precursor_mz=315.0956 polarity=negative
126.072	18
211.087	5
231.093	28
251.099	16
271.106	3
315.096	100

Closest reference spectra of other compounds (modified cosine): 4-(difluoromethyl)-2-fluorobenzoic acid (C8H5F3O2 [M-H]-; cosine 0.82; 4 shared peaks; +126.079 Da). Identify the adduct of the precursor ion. [M-H]-. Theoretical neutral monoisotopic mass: 316.1035. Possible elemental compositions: C14H15F3N2O3 (-1.9 ppm), C9H21FN4O3S2 (-3.3 ppm), C15H19F2O3P (-3.5 ppm), C9H18F2N4O4S (+3.8 ppm); 32 CHNOPSFCl formulas within 5 ppm. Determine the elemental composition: C14H15F3N2O3. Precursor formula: C14H14F3N2O3-. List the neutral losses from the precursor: CO2 (carbon dioxide) to 271.106. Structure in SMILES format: c1(C(=O)O)cc(C(=O)N2CCC(C(F)(F)F)C2(C)C)ccn1. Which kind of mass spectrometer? Orbitrap ID-X. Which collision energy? 20% (normalized).
